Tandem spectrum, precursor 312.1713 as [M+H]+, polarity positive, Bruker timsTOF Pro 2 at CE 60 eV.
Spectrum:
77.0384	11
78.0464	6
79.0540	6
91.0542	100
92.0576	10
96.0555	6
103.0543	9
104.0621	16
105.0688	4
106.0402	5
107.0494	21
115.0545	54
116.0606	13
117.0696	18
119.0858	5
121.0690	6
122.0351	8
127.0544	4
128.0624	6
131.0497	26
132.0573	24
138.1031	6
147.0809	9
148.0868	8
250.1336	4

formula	C18H21N3O2
smiles	COc1cccc(C2(C(=O)Nc3cc4n(n3)CCCC4)CC2)c1
